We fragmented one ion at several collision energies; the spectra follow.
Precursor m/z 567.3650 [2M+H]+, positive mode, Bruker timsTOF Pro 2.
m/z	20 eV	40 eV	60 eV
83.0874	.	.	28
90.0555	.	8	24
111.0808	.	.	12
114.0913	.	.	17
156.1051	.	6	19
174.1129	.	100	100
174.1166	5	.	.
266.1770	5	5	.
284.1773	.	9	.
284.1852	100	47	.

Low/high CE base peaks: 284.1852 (C15H26NO4+) / 174.1129 (C8H16NO3+).
1. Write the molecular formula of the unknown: C15H25NO4
2. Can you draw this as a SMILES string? O=C(O)CCN(C(=O)CC1CCCC1)C1CCOCC1
